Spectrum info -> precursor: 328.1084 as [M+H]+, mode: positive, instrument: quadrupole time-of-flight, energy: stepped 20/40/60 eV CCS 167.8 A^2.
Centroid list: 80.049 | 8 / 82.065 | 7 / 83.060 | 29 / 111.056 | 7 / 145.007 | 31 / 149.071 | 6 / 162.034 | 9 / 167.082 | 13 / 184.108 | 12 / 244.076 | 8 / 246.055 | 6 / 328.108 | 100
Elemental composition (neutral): C12H17N5O4S. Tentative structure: Cc1noc(C2CCC(CNS(=O)(=O)c3cnc(C)[nH]3)O2)n1. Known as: 2-methyl-N-{[(2R,5S)-5-(3-methyl-1,2,4-oxadiazol-5-yl)oxolan-2-yl]methyl}-1H-imidazole-5-sulfonamide.
